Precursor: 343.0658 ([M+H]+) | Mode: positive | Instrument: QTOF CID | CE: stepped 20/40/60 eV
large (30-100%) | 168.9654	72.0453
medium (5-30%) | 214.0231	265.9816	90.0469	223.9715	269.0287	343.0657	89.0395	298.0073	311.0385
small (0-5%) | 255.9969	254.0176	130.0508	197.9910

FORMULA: C14H19BrN2O3
GROUPS: ester, methoxy, urea, benzene ring, aryl bromide
SMILES: COC(=O)CCN(Cc1cccc(Br)c1)C(=O)N(C)C
